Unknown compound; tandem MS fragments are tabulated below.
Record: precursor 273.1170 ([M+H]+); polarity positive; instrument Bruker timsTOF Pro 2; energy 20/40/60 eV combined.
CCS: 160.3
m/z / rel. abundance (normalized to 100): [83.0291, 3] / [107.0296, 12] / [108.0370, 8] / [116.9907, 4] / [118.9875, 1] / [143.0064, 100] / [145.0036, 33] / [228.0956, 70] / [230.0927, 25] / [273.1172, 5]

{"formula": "C13H18ClFN2O", "smiles": "CC(C)(C)C(NCc1cc(Cl)ccc1F)C(N)=O"}
